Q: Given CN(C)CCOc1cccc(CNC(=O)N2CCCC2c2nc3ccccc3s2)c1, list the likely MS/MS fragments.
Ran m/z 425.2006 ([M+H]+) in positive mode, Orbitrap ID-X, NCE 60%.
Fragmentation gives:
mz,int,assignment
70.065,91,C4H8N+
71.073,4,C4H9N+
72.081,16,C4H10N+
136.022,100,C7H6NS+
175.045,7,C10H9NS+
186.037,6,C11H8NS+
188.053,16,C11H10NS+
231.059,7,C12H11N2OS+
